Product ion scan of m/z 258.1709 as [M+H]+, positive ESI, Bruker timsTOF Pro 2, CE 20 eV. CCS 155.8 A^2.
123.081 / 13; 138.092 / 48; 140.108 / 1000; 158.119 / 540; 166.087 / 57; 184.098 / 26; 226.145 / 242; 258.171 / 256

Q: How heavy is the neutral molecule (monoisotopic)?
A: 257.1627
Q: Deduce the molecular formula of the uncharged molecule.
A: C13H23NO4
Q: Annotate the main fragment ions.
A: 226.145 C12H20NO3+, 158.119 C8H16NO2+, 140.108 C8H14NO+
Q: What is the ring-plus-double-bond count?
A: 3
Q: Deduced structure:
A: COC(C)CC(=O)N1CCCCC1CCC(=O)O
Q: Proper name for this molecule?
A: 3-[1-(3-methoxybutanoyl)piperidin-2-yl]propanoic acid
